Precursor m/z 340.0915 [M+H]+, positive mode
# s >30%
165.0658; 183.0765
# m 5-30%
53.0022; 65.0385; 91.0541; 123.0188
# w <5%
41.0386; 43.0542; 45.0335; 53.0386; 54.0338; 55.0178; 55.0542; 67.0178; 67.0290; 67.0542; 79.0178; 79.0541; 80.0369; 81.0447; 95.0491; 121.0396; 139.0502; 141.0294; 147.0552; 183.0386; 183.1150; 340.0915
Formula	C15H15F2N3O2S
Fragments	165.0658 C8H9N2O2+, 123.0188 C5H3N2O2+, 67.0290 C3H3N2+
Smiles	O=C(Nc1ccc(SC(F)F)cc1)c1cc2n(n1)CCCC2O
Instrument	Orbitrap ID-X, MSn scans merged into one pseudo-MS2
Collision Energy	NCE 20/30/40/60 merged
